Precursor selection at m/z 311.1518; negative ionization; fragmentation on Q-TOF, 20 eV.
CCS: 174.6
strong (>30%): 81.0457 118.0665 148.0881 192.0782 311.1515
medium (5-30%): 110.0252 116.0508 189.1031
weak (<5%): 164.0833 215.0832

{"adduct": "[M-H]-", "formula": "C17H20N4O2", "groups": "amide, benzene ring, imidazole", "smiles": "Cc1nccn1CC(=O)NC(C)C(=O)N1CCc2ccccc21"}
